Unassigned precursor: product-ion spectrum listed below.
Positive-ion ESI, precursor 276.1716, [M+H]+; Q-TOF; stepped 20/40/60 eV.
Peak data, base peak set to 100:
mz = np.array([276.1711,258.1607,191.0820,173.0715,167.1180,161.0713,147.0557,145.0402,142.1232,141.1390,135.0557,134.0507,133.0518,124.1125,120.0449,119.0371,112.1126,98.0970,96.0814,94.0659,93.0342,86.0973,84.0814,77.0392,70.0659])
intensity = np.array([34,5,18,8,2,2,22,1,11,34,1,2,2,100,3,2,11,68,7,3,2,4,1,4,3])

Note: [M+H]+ assumed; M = 276.1716 - 1.0073 = 275.1643 Da.
10 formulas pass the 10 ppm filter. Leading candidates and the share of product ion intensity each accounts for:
C15H21N3O2 +3.4 ppm, 95%
C10H22ClN7 +6.5 ppm, 83%
C8H18FN9O +9.0 ppm, 79%
The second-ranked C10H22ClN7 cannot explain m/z 258.1607, whereas C15H21N3O2 assigns it as C15H20N3O+.
Highest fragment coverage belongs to C15H21N3O2, which deviates by +3.4 ppm and has RDBE 7.
Peak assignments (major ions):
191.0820 C10H11N2O2+, loss of piperidine (C5H11N)
147.0557 C8H7N2O+, loss of C7H15NO
141.1390 C8H17N2+, loss of C7H5NO2
124.1125 C8H14N+, loss of C7H8N2O2
98.0970 C6H12N+, loss of C9H10N2O2
Each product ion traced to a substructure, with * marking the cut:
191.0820 *CC(O)CNc1nc2ccccc2o1
147.0557 *CNc1nc2ccccc2o1
141.1390 *NCC(*)CN1CCCCC1
124.1125 *CC(*)CN1CCCCC1
The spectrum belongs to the C15H21N3O2 compound OC(CNc1nc2ccccc2o1)CN1CCCCC1.
